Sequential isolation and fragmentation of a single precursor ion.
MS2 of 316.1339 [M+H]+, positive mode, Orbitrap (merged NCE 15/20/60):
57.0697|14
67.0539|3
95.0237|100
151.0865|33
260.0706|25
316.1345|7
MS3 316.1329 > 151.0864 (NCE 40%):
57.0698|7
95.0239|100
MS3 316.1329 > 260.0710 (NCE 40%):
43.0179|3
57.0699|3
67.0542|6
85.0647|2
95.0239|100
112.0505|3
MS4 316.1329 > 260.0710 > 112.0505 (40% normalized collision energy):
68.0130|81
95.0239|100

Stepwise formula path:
C13H22N3O4S+ -(C5H11NO3S)-> C8H11N2O+
C13H22N3O4S+ -(C4H8)-> C9H14N3O4S+ -(C5H8O3S)-> C4H6N3O+
{"formula": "C13H21N3O4S", "smiles": "CC(C)(C)n1cc(C(=O)NS(=O)(=O)C2CCCOC2)cn1", "name": "1-tert-butyl-N-(oxane-3-sulfonyl)-1H-pyrazole-4-carboxamide"}
